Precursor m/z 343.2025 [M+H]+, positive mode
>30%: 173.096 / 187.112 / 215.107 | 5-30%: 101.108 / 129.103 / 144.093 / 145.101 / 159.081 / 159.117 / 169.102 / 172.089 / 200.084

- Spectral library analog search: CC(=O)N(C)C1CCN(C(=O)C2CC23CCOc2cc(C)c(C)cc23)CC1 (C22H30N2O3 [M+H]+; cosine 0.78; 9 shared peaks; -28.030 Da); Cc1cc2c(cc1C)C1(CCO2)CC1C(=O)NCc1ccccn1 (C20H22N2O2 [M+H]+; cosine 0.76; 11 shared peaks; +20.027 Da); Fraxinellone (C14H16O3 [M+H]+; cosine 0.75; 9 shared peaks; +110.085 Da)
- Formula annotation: C20H26N2O3
- Rings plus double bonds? 9
- Translate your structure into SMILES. Cc1cc2c(cc1C)C1(CCO2)CC1C(=O)N1CCCN(C)C(=O)C1
- Instrument: Bruker timsTOF Pro 2
- CE: 40 eV
- Collision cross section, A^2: 182.4
